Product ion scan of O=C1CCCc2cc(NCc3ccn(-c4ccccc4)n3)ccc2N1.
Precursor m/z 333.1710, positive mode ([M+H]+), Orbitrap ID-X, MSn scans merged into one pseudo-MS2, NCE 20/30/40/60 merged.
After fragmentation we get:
51.023 103
77.039 185
89.039 81
90.046 50
95.049 279
103.054 72
104.049 32
105.045 39
116.049 107
117.057 173
130.065 210
157.076 999
